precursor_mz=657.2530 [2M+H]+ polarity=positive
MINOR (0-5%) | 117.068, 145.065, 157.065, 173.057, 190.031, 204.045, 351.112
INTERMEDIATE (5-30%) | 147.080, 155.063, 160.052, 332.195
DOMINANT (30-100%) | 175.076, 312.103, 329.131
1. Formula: C18H17FN2O3
2. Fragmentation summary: 312.103 C18H15FNO3+, 147.080 C10H11O+
3. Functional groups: amide; methoxy; benzene ring; aryl fluoride
4. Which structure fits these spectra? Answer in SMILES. O=C(Nc1ccc(F)c(C(N)=O)c1)C1CC1c1cccc(OC)c1
5. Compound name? 2-fluoro-5-[2-(3-methoxyphenyl)cyclopropaneamido]benzamide
6. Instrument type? Bruker timsTOF Pro 2
7. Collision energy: stepped 20/40/60 eV
8. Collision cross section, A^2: 243.8
